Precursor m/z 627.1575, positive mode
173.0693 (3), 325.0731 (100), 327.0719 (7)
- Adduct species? [2M+Na]+
- Formula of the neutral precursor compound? C14H14N4O2S
- Write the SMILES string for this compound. CC(=O)Nc1cccc(NC(=O)CSc2ncccn2)c1
- Instrument: Bruker timsTOF Pro 2
- Energy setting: 20/40/60 eV combined
- CCS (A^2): 236.1
